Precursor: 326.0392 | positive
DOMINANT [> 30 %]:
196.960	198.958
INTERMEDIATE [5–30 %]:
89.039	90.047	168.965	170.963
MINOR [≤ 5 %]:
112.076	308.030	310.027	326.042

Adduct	[M+H]+
Neutral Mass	325.0314
Formula	C14H16BrNO3
Neutral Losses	H2O (water) to 308.030
Smiles	Cc1ccc(C(=O)N(C)C2CC(C(=O)O)C2)c(Br)c1
Instrument	Bruker timsTOF Pro 2
Collision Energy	20/40/60 eV combined
Ccs	163.8
